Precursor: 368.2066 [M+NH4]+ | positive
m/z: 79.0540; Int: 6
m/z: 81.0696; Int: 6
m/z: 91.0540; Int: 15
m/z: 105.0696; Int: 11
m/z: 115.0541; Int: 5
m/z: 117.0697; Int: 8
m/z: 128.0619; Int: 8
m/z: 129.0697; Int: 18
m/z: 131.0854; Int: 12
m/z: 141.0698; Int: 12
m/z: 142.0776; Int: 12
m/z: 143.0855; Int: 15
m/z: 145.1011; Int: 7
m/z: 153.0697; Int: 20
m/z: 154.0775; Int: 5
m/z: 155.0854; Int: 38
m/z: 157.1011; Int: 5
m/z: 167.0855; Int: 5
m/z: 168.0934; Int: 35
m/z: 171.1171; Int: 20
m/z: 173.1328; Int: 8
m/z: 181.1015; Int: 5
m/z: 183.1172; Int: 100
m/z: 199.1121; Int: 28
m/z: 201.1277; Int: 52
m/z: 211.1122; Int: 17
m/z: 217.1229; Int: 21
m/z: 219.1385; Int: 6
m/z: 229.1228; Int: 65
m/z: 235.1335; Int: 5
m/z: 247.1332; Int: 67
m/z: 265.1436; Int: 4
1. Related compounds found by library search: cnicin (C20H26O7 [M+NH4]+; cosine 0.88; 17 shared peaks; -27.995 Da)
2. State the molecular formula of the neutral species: C19H26O6
3. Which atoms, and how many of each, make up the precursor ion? C19H30NO6+
4. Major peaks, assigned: 247.1332 C15H19O3+, 229.1228 C15H17O2+, 217.1229 C14H17O2+, 211.1122 C15H15O+, 201.1277 C14H17O+, 199.1121 C14H15O+, 183.1172 C14H15+, 173.1328 C13H17+
5. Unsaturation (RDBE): 7
6. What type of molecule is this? Terpene lactones
7. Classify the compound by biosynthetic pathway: Terpenoids > Sesquiterpenoids
8. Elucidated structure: C=C(C)C(=O)OC1CC(CO)CCCC(CO)=CC2OC(=O)C(=C)C21
9. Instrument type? Orbitrap ID-X
10. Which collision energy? NCE 15/20/60 merged
